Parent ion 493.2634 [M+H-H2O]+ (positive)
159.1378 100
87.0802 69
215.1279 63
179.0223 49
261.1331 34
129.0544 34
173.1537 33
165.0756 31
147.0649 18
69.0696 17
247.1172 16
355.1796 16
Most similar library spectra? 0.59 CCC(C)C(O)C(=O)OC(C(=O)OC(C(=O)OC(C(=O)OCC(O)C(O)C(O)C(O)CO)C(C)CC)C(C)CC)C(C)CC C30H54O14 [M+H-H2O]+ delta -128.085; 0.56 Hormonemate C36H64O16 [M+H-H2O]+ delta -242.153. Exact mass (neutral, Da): 510.2676. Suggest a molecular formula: C23H42O12. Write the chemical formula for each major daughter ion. 215.1279 C11H19O4+; 159.1378 C9H19O2+; 87.0802 C5H11O+. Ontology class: Organic acids and derivatives > Peptidomimetics > Depsipeptides. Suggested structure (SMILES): CCC(C)C(O)C(=O)OC(C(=O)OC(C(=O)OCC(O)C(O)C(O)C(O)CO)C(C)CC)C(C)C. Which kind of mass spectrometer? Orbitrap ID-X. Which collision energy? 20% (normalized).
